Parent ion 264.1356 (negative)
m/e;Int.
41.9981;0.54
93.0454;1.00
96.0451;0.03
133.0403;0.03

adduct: [M-H]-
neutral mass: 265.1426
formula: C13H19N3O3
class: Pyridines and derivatives
name: pyroxamide
smiles: c1ccc(NC(=O)CCCCCCC(=O)NO)cn1
instrument: Orbitrap ID-X
collision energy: NCE 60%
